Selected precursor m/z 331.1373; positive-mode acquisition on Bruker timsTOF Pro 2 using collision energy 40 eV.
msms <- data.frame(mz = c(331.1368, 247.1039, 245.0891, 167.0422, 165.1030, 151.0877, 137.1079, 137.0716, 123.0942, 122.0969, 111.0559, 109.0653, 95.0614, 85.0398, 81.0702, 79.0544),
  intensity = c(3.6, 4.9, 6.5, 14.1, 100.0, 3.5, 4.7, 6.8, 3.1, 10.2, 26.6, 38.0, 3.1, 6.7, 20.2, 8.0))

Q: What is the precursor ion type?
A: [M+H]+
Q: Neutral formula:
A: C17H16F2N4O
Q: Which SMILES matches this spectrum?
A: Cc1nnc(C23CCCC2CN(c2c(F)cc(C#N)cc2F)C3)o1
Q: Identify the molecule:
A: 4-[(3aR,6aR)-3a-(5-methyl-1,3,4-oxadiazol-2-yl)-octahydrocyclopenta[c]pyrrol-2-yl]-3,5-difluorobenzonitrile
